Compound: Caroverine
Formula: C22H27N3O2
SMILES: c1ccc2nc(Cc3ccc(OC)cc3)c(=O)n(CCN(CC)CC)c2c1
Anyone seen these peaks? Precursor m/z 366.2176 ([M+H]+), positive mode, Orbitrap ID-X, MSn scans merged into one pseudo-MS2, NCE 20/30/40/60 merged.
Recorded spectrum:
**weak [≤ 5 %]** 72.0806 [C4H10N+],77.0385 [C6H5+],91.0542 [C7H7+],95.0491 [C6H7O+],118.0651,193.0759,221.0709 [C14H9N2O+]
**medium [5–30 %]** 44.0495 [C2H6N+],78.0463 [C6H6+],100.1118 [C6H14N+],144.0318 [C8H4N2O+],157.0759 [C10H9N2+],172.0631 [C10H8N2O+],194.0838,222.0787 [C14H10N2O+],249.1019 [C16H13N2O+],278.1047 [C17H14N2O2+],366.2173 [C22H28N3O2+]
**strong [> 30 %]** 121.0647 [C8H9O+],293.1282 [C18H17N2O2+]
